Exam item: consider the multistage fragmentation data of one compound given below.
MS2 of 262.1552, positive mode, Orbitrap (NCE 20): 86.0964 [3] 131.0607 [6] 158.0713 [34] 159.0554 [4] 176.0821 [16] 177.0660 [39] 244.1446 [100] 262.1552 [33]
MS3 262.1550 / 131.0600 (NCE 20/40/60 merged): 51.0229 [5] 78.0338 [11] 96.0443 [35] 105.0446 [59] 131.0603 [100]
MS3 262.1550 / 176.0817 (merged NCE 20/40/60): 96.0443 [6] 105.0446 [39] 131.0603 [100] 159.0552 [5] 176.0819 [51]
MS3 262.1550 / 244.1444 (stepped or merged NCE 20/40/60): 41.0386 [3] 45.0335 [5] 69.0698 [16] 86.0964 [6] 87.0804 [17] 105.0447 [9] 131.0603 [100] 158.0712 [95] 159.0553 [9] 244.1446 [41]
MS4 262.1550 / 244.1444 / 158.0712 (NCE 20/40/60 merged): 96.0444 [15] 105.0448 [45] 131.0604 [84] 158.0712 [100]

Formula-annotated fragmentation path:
C14H20N3O2+, minus C6H13NO2 gives C8H7N2+
C14H20N3O2+, minus C5H10O gives C9H10N3O+
C14H20N3O2+, minus H2O gives C14H18N3O+, minus C5H10O gives C9H8N3+
Adduct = [M+H]+
Formula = C14H19N3O2
Smiles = CC(O)C(C)(C)NC(=O)Cc1cn2ccccc2n1
